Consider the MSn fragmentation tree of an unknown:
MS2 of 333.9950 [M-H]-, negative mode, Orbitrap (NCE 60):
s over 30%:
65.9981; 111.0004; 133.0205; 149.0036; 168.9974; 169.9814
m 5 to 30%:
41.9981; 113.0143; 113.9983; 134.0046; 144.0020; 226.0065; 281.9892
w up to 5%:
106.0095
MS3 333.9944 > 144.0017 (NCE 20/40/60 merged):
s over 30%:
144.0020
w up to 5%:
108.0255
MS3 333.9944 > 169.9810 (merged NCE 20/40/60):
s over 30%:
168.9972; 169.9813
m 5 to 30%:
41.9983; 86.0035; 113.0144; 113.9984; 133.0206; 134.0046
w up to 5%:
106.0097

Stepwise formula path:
C15H7Cl2FN3O- -(C9H3ClN2O)-> C6H4ClFN-
- Suggest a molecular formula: C15H8Cl2FN3O
- What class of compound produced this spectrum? Benzenoids > Benzene and substituted derivatives > Phenylhydrazines
- What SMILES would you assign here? N#CC(=NNc1ccc(F)c(Cl)c1)C(=O)c1ccc(Cl)cc1
- Which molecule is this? SC99
